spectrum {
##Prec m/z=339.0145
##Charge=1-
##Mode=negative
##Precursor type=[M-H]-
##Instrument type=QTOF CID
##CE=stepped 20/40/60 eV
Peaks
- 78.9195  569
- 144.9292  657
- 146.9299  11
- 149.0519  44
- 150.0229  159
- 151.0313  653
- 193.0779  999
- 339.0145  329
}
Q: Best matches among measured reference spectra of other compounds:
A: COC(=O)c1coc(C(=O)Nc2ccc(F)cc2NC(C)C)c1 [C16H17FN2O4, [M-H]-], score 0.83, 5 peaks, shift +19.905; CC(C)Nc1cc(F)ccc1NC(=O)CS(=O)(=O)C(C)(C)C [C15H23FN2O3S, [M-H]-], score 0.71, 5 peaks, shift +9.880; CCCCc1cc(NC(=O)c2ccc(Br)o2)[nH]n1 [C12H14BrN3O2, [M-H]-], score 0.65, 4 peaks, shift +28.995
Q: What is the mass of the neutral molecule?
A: 340.0223
Q: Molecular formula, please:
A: C14H14BrFN2O2
Q: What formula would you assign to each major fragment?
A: 193.0779 C10H10FN2O-; 151.0313 C7H4FN2O-; 144.9292 C4H2BrO-
Q: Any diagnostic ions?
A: 78.9195 = bromide
Q: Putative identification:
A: 3-bromo-N-{4-fluoro-2-[(propan-2-yl)amino]phenyl}furan-2-carboxamide
Q: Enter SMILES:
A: CC(C)Nc1cc(F)ccc1NC(=O)c1occc1Br
